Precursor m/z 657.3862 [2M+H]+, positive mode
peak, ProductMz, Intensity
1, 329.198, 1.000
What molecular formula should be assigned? C18H24N4O2. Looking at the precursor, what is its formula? C36H49N8O4+. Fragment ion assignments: 329.198 C18H25N4O2+. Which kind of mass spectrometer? Bruker timsTOF Pro 2. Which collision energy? 20 eV. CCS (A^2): 254.2.
